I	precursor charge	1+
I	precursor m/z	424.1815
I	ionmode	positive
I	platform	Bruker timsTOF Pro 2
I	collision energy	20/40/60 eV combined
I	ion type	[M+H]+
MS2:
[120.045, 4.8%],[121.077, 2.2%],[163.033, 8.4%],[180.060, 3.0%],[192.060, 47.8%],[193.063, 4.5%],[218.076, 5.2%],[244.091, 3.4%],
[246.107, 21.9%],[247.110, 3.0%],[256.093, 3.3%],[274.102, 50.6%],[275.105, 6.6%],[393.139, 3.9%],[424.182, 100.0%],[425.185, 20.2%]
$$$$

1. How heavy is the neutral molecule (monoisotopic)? 423.1729
2. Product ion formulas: 274.102 C14H16N3OS+, 246.107 C13H16N3S+, 192.060 C9H10N3S+
3. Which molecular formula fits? C22H25N5O2S
4. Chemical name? 1-{5,6-dimethylthieno[2,3-d]pyrimidin-4-yl}-N-[4-(methylcarbamoyl)phenyl]piperidine-4-carboxamide
5. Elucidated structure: CNC(=O)c1ccc(NC(=O)C2CCN(c3ncnc4sc(C)c(C)c34)CC2)cc1
